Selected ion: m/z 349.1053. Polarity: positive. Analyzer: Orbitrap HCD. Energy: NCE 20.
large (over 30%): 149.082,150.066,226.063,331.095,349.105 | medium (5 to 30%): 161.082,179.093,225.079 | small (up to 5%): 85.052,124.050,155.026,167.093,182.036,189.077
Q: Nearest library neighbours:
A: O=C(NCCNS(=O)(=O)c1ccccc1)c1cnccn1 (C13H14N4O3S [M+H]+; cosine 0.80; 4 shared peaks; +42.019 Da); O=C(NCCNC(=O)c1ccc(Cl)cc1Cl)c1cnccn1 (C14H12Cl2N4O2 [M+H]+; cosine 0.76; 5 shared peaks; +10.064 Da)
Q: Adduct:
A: [M+H]+
Q: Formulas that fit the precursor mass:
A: C14H18F6OS (-0.7 ppm), C22H17FOS (-1.1 ppm), C16H16F4O4 (-1.3 ppm), C16H17ClN4O3 (-2.6 ppm); 55 CHNOPSFCl formulas within 5 ppm
Q: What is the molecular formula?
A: C16H17ClN4O3
Q: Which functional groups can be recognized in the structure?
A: amide, benzene ring, aryl chloride
Q: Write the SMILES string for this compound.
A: N(CCNC(=O)COc1ccc(Cl)c(C)c1)C(=O)c1cnccn1
